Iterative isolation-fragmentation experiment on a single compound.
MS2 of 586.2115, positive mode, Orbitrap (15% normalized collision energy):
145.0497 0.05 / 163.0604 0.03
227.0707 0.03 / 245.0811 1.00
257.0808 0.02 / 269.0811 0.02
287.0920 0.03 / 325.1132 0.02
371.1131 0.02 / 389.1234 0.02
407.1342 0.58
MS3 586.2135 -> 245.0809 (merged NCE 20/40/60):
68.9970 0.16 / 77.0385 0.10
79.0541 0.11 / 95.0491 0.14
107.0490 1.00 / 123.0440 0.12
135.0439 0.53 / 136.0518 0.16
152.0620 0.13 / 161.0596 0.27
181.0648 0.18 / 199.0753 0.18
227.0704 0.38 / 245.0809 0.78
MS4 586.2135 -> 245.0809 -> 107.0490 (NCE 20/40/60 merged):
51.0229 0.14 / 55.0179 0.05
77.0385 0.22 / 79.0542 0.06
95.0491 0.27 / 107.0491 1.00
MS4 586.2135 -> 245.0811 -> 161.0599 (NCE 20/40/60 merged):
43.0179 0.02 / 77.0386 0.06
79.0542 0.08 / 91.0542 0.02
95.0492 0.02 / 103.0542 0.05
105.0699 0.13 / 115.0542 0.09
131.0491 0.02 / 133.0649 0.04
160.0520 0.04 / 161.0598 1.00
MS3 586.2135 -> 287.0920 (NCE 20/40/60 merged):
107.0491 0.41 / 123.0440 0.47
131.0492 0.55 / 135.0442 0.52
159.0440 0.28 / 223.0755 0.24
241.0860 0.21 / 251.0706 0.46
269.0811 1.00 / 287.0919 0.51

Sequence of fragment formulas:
C26H36NO14+ -(C12H23NO10)-> C14H13O4+ -(C7H6O3)-> C7H7O+
C26H36NO14+ -(C12H23NO10)-> C14H13O4+ -(C4H4O2)-> C10H9O2+
C26H36NO14+ -(C10H21NO9)-> C16H15O5+
adduct	[M+NH4]+
formula	C26H32O14
np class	Shikimates and Phenylpropanoids / Stilbenoids
smiles	OCC1OC(Oc2cc(O)cc(C=Cc3ccc(OC4OC(CO)C(O)C(O)C4O)cc3O)c2)C(O)C(O)C1O
name	Mulberroside A
reported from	Morus alba, Morus nigra, among others
